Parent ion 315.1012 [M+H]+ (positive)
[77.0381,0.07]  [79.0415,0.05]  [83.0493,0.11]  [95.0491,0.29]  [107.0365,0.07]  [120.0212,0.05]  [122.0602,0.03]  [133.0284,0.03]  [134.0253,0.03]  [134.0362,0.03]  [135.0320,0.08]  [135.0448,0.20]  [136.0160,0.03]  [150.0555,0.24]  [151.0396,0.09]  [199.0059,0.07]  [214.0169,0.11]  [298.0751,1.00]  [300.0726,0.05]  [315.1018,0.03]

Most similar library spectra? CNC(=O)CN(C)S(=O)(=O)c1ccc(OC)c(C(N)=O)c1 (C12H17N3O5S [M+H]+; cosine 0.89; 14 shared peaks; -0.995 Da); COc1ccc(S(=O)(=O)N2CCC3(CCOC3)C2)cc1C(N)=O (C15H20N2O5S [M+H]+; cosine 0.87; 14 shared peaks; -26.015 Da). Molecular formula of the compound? C13H18N2O5S. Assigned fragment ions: 298.0751 C13H16NO5S+; 214.0169 C8H8NO4S+; 150.0555 C8H8NO2+; 135.0448 C8H7O2+; 83.0493 C5H7O+. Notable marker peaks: 135.0448 = methylenedioxybenzyl or methoxybenzoyl, 77.0381 = phenyl. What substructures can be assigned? amide, methoxy, sulfonamide, benzene ring. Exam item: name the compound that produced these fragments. 2-methoxy-5-{[(oxolan-3-yl)methyl]sulfamoyl}benzamide. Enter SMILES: COc1ccc(S(=O)(=O)NCC2CCOC2)cc1C(N)=O. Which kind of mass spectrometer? Bruker timsTOF Pro 2. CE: stepped 20/40/60 eV. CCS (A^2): 165.9.
